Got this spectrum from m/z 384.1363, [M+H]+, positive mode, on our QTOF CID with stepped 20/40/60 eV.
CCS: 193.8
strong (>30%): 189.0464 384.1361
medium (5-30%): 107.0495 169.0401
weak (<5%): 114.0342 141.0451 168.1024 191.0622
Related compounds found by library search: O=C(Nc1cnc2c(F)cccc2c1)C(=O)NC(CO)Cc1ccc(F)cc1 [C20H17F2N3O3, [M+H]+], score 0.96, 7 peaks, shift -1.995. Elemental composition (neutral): C20H18FN3O4. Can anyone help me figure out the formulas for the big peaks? 189.0464 C10H6FN2O+, 169.0401 C10H5N2O+, 141.0451 C9H5N2+, 107.0495 C7H7O+. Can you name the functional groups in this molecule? amide, phenol, alcohol, benzene ring, pyridine, aryl fluoride. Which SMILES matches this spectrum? c1ccc(F)c2ncc(NC(=O)C(=O)NC(CO)Cc3ccc(O)cc3)cc12.
